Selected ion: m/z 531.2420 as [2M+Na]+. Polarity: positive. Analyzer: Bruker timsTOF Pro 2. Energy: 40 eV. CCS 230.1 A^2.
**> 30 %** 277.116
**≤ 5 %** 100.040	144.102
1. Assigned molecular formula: C12H18N2O4
2. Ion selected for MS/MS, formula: C24H36N4NaO8+
3. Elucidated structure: COCC1CC(OC)CN1C(=O)c1cc(C)on1
